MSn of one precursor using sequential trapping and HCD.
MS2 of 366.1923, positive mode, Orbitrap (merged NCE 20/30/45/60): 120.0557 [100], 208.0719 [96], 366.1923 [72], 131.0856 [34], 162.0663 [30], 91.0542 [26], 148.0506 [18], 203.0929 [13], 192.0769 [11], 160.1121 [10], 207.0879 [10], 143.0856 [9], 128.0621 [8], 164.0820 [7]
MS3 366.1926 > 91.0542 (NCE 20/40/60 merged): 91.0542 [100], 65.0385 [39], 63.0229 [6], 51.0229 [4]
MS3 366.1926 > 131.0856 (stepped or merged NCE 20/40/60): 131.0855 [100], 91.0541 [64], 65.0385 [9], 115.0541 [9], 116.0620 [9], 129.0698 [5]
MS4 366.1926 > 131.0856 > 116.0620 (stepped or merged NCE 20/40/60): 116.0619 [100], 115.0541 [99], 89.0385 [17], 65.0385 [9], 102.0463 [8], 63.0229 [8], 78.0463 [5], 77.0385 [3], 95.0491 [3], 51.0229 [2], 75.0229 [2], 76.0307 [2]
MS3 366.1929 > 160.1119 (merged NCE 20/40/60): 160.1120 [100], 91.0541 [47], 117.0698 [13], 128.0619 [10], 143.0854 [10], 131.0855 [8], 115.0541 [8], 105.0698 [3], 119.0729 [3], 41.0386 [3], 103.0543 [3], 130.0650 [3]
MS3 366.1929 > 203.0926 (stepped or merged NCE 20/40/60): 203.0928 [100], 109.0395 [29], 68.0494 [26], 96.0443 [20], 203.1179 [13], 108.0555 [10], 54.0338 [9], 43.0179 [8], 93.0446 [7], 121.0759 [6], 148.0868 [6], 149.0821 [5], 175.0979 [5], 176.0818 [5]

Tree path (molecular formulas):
C20H24N5O2+ -(C13H17N5O2)-> C7H7+
C20H24N5O2+ -(C10H13N5O2)-> C10H11+ -(CH3)-> C9H8+
C20H24N5O2+ -(C9H10N4O2)-> C11H14N+
C20H24N5O2+ -(C10H13NO)-> C10H11N4O+
Q: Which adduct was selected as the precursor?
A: [M+H]+
Q: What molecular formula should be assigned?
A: C20H23N5O2
Q: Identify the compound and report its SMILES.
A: Cc1oc(-c2cnn(C)c2)nc1C(=O)N1CC(CN)C(c2ccccc2)C1
